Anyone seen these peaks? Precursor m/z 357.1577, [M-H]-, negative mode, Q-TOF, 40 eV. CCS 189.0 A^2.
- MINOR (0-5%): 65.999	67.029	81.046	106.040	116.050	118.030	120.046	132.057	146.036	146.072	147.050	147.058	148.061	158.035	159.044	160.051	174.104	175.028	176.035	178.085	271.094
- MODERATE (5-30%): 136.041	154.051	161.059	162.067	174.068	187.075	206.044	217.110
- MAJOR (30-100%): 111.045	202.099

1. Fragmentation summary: 217.110 C11H13N4O-; 206.044 C10H8NO4-; 202.099 C11H12N3O-; 174.068 C9H8N3O-; 162.067 C8H8N3O-; 154.051 C7H8NO3-; 136.041 C7H6NO2-; 111.045 C6H7O2-
2. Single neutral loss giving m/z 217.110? C7H8O3
3. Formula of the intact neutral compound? C18H22N4O4
4. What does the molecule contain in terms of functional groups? amide, lactam, methoxy, furan, pyrazole
5. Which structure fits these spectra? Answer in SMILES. c1(C2C(NC(=O)c3ccc(COC)o3)CC(=O)N2C2CC2)ccnn1C
